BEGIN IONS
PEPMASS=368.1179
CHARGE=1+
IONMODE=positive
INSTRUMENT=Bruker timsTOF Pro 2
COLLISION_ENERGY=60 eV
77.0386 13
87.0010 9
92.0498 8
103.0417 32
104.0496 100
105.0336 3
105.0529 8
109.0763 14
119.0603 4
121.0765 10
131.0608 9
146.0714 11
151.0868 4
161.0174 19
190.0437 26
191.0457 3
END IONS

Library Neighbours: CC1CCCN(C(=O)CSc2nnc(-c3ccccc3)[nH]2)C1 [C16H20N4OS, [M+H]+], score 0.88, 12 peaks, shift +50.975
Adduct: [M+H]+
Formula: C18H17N5O2S
Smiles: CC(=O)Nc1ccc(NC(=O)CSc2nnc(-c3ccccc3)[nH]2)cc1
